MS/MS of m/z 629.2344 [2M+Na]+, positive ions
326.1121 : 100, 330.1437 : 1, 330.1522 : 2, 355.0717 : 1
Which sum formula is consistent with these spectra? C15H17N3O4. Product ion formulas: 326.1121 C15H17N3NaO4+. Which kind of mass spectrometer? Bruker timsTOF Pro 2. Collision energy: 20 eV. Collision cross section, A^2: 233.5.
